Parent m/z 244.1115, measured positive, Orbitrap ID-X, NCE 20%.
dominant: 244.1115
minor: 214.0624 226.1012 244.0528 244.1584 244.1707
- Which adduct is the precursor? [M+H]+
- Composition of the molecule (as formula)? C10H17N3O2S
- For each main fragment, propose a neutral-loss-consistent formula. 226.1012 C10H16N3OS+
- Top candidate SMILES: NC1=NC2C(CSC2CCCCC(=O)O)N1
